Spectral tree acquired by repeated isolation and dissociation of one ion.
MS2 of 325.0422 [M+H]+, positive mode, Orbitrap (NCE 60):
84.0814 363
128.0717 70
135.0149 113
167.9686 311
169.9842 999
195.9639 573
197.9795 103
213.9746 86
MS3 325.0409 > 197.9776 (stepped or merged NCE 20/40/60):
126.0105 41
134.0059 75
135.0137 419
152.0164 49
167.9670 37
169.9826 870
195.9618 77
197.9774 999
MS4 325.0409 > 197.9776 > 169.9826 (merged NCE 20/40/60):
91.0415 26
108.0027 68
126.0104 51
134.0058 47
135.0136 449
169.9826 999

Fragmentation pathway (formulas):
C14H14ClN2O3S+ -(C6H9NO2)-> C8H5ClNOS+ -(CO)-> C7H5ClNS+
1. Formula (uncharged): C14H13ClN2O3S
2. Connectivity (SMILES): O=C(O)C1CCCCN1C(=O)c1sc2ncccc2c1Cl
